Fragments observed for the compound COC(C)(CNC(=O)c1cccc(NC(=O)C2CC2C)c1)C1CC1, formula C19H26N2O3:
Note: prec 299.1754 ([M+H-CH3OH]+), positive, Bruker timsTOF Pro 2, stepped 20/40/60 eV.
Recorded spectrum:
83.050:116 92.050:24 131.074:25 174.092:51 202.087:999 299.176:111
